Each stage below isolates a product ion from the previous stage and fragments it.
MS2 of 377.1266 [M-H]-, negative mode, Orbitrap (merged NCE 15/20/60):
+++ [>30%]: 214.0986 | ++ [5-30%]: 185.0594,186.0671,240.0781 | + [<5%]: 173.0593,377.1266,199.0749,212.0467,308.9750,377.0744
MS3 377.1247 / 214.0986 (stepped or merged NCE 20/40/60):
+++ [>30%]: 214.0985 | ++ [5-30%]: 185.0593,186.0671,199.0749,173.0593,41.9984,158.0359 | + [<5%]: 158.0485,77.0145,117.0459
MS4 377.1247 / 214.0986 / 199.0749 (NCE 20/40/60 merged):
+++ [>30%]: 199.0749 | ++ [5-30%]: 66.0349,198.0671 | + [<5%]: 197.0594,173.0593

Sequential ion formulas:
C20H17N4O4-, minus C8H5NO3 gives C12H12N3O-, minus CH3 gives C11H9N3O-
Formula: C20H18N4O4
Smiles: O=C(Nc1ccc2c(c1)OCO2)Nc1ccc2nc3n(c(=O)c2c1)CCCC3
Name: 3-(2H-1,3-BENZODIOXOL-5-YL)-1-{11-OXO-6H,7H,8H,9H,11H-PYRIDO[2,1-B]QUINAZOLIN-2-YL}UREA
